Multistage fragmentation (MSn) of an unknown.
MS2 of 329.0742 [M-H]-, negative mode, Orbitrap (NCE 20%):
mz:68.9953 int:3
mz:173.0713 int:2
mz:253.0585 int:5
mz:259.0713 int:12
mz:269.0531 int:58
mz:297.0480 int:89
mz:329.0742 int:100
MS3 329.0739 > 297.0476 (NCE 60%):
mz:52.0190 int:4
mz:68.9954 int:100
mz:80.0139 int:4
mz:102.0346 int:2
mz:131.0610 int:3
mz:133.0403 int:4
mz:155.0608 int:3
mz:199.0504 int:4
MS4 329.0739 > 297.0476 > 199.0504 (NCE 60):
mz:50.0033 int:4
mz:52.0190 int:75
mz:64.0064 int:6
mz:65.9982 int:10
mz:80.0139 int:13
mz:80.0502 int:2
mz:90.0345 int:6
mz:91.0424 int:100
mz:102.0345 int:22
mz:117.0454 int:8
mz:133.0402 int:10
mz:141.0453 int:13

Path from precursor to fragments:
C14H12F3N2O4- -(CH4O)-> C13H8F3N2O3- -(C2HF3O)-> C11H7N2O2-
Formula: C14H13F3N2O4
Class: Organoheterocyclic compounds > Azoles > Pyrazoles
Smiles: COC(=O)C(O)(c1c(C)[nH]n(-c2ccccc2)c1=O)C(F)(F)F
